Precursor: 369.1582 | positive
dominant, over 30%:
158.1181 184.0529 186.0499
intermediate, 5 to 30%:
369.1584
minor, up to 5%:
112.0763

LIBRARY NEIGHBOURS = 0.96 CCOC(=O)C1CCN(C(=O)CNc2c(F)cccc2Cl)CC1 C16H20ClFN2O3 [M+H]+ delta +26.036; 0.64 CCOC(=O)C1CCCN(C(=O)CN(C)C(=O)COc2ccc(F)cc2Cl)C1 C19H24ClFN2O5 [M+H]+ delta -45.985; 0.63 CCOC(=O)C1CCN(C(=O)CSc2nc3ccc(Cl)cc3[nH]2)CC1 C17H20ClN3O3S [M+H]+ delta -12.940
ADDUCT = [M+H]+
CANDIDATE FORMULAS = C18H25ClN2O4 (+1.7 ppm), C11H21F5N4O4 (+7.1 ppm), C15H26ClF5O2 (-8.8 ppm), C16H24F4N2OS (-9.8 ppm); 82 CHNOPSFCl formulas within 10 ppm
FORMULA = C18H25ClN2O4
PRECURSOR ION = C18H26ClN2O4+
RDBE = 7
SMILES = C1CC(C(=O)OCC)CCN1C(=O)C(C)Nc1cc(Cl)ccc1OC
INSTRUMENT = Bruker timsTOF Pro 2
COLLISION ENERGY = 20 eV
CCS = 185.8
